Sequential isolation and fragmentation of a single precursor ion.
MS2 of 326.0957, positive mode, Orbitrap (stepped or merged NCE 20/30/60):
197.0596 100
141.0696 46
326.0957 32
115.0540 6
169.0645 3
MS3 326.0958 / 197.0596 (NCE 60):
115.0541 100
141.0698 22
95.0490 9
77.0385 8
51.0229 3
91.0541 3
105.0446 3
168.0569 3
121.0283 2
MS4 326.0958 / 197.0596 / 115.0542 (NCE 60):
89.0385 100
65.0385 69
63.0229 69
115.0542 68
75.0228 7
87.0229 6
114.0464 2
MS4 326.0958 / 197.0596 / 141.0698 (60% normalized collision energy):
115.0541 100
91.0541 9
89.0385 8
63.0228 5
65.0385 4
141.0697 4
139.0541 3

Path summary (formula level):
C17H16N3O2S+, minus C4H7N3S gives C13H9O2+, minus C2O2 gives C11H9+
1. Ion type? [M+H]+
2. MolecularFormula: C17H15N3O2S
3. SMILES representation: CCc1nnc(NC(=O)c2ccc(Oc3ccccc3)cc2)s1
